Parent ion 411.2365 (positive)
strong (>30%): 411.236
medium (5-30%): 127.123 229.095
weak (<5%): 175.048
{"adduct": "[M+H]+", "neutral_mass": "410.2293", "candidate_formulas": "C21H29F3N4O (-0.3 ppm), C20H33F3O5 (+3.0 ppm), C18H31ClN8O (-4.2 ppm), C11H30F4N10S (-4.8 ppm); 33 CHNOPSFCl formulas within 5 ppm", "formula": "C21H29F3N4O", "fragments": "229.095 C11H12F3N2+; 127.123 C7H15N2+", "groups": "tertiary amine, pyridine, piperidine, piperazine, trifluoromethyl, alkyne", "smiles": "CCN1CCN(CC#CCOC2CCN(c3cc(C(F)(F)F)ccn3)CC2)CC1", "name": "1-ethyl-4-[4-({1-[4-(trifluoromethyl)pyridin-2-yl]piperidin-4-yl}oxy)but-2-yn-1-yl]piperazine", "instrument": "Orbitrap ID-X", "collision_energy": "NCE 20"}
